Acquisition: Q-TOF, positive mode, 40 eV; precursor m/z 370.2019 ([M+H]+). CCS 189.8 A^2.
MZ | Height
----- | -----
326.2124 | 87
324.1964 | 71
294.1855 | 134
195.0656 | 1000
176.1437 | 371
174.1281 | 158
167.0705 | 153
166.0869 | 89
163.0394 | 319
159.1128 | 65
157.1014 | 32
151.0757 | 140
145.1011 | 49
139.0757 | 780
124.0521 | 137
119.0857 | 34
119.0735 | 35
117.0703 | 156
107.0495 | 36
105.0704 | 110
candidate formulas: C15H27N7O2S (-0.2 ppm), C22H27NO4 (+1.7 ppm), C12H28FN7O3S (-3.3 ppm), C12H29Cl2N9 (+6.3 ppm); 44 CHNOPSFCl formulas within 10 ppm
formula: C22H27NO4
fragments: 195.0656 C10H11O4+, 176.1437 C12H18N+, 174.1281 C12H16N+, 167.0705 C9H11O3+, 163.0394 C9H7O3+, 151.0757 C9H11O2+, 139.0757 C8H11O2+, 117.0703 C9H9+
smiles: COc1cc(OC)cc(C(C(=O)O)N2CCc3ccccc3C(C)(C)C2)c1
